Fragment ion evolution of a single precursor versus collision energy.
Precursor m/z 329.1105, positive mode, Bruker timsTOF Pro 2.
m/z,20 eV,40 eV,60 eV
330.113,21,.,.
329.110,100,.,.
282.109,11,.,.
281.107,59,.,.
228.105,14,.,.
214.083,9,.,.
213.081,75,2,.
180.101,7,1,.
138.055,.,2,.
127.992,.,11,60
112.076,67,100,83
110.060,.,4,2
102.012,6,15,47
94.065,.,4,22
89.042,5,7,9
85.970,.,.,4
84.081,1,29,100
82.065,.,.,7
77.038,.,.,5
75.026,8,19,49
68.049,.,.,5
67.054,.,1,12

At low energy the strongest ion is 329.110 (C13H21N4O2S2+), but at high energy 84.081 (C5H10N+) outgrows it.
adduct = [M+H]+
formula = C13H20N4O2S2
smiles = CSC(C)CC(=O)N1CCC(C(=O)Nc2nncs2)CC1
